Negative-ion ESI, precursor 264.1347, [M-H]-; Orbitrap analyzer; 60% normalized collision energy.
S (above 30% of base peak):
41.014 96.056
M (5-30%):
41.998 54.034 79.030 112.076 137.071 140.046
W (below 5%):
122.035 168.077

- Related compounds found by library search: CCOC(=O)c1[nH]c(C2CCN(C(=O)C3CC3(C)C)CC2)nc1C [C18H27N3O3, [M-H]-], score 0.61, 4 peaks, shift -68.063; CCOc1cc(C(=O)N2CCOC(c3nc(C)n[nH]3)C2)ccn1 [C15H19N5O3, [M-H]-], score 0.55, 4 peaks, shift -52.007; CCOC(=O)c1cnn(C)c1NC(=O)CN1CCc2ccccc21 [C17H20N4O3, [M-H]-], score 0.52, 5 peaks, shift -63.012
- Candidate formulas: C8H20ClN7O (+0.7 ppm), C7H20N7O2P (+1.4 ppm), C11H21F2N3S (-1.7 ppm), C13H19N3O3 (-2.5 ppm), C13H22ClF2N (+4.1 ppm)
- Suggest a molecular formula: C13H19N3O3
- Sum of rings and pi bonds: 6
- Canonical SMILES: c1(NC(=O)C(C)C2CC2)n[nH]c(C(=O)OCC)c1C
